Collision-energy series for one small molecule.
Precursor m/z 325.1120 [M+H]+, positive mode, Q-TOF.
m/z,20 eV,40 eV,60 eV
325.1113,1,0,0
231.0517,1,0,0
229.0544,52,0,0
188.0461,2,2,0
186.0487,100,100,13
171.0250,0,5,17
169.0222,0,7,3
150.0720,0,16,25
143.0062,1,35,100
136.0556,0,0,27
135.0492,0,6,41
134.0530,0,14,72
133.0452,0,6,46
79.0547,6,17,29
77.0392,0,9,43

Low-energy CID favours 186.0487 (C9H10ClFN+), whereas high-energy CID favours 143.0062 (C7H5ClF+).
- Identify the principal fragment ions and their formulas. 229.0544 C10H11ClFN2O+, 186.0487 C9H10ClFN+, 150.0720 C9H9FN+, 143.0062 C7H5ClF+, 136.0556 C8H7FN+, 135.0492 C8H6FN+, 134.0530 C9H7F+, 133.0452 C9H6F+
- Which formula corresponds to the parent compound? C16H18ClFN2O2
- Can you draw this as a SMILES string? O=C(NC1C=CC(CO)C1)NC1CC1c1c(F)cccc1Cl
- Identity: 3-[(1R,2S)-2-(2-chloro-6-fluorophenyl)cyclopropyl]-1-[(1S,4R)-4-(hydroxymethyl)cyclopent-2-en-1-yl]urea
